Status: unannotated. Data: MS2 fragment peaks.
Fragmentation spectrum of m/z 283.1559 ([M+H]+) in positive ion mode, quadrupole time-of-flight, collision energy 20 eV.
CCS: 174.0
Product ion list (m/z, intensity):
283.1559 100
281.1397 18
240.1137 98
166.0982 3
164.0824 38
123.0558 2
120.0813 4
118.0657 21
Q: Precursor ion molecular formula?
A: C16H19N4O+
Q: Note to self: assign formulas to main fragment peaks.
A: 240.1137 C14H14N3O+, 166.0982 C8H12N3O+, 164.0824 C8H10N3O+, 120.0813 C8H10N+, 118.0657 C8H8N+
Q: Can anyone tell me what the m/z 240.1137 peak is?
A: C14H14N3O+
Q: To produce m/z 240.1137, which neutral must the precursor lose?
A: C2H5N
Q: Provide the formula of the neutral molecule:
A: C16H18N4O
Q: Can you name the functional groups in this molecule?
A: amide, tertiary amine, benzene ring, pyrazole
Q: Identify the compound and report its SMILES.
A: CN1CCc2[nH]nc(C(=O)N3Cc4ccccc4C3)c2C1
Q: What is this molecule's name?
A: 2-{5-methyl-1H,4H,5H,6H,7H-pyrazolo[4,3-c]pyridine-3-carbonyl}-2,3-dihydro-1H-isoindole
